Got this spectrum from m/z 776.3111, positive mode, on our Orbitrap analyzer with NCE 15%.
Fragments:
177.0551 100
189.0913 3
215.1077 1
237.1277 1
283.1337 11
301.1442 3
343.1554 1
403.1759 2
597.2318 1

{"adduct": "[M+NH4]+", "neutral_mass": "758.2786", "formula": "C38H46O16", "rdbe": "16", "smiles": "O=C1OC(c2ccoc2)CC2(C)C1CCC1C(OC(=O)C=Cc3ccc(OC4OC(CO)C(O)C(O)C4O)c(OC)c3)CC(OC(C)=O)C(OC(C)=O)C12"}
